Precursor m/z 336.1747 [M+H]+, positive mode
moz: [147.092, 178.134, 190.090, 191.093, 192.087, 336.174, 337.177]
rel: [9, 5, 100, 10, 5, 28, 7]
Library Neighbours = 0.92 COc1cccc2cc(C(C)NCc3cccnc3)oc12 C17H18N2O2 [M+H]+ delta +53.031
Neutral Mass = 335.1667
Formula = C17H25N3O2S
Fragments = 190.090 C8H16NO2S+; 147.092 C9H11N2+
Rdbe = 7
Smiles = CCn1c(C2CCCN2CCCS(C)(=O)=O)nc2ccccc21
Name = 1-ethyl-2-[1-(3-methanesulfonylpropyl)pyrrolidin-2-yl]-1H-1,3-benzodiazole
Instrument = Bruker timsTOF Pro 2
Collision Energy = 20 eV
Ccs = 175.5
